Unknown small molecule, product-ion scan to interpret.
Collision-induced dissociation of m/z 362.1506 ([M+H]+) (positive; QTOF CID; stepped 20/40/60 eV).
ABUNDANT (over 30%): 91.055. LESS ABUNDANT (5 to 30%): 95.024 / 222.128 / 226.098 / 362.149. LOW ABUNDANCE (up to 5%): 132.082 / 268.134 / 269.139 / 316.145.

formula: C21H19N3O3
smiles: O=C(NC1(C(=O)O)Cc2ccccc2C1)c1cnn(Cc2ccccc2)c1
